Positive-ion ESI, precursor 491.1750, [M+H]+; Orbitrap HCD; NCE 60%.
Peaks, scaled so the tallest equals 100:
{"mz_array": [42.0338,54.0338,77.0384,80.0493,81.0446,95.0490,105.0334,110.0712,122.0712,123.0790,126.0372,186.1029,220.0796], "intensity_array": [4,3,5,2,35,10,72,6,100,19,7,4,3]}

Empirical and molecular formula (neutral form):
C26H26N4O4S
Formula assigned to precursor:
C26H27N4O4S+
How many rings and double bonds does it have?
16
Chemical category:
Benzene and substituted derivatives / Benzoic acids and derivatives
Identify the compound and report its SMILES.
CC(=C(CCOC(=O)c1ccccc1)SC(=O)c1ccccc1)N(C=O)Cc1cnc(C)nc1N
Record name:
Bentiamine
